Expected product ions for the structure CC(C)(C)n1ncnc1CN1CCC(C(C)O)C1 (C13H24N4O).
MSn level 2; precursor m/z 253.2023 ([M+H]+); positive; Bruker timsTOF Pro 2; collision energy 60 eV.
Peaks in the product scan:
67.055[4] = C5H7+, 68.050[8] = C4H6N+, 69.070[3] = C5H9+, 77.039[6] = C6H5+, 79.055[14] = C6H7+, 80.050[6] = C5H6N+, 81.058[3] = C5H7N+, 81.070[10] = C6H9+, 82.040[22] = C3H4N3+, 82.066[42] = C5H8N+, 83.074[3] = C5H9N+, 84.081[48] = C5H10N+, 85.065[100] = C5H9O+, 94.066[5] = C6H8N+, 95.074[7] = C6H9N+, 98.096[6] = C6H12N+, 110.097[19] = C7H12N+, 111.067[5] = C4H7N4+, 126.092[6] = C7H12NO+, 128.107[66] = C7H14NO+
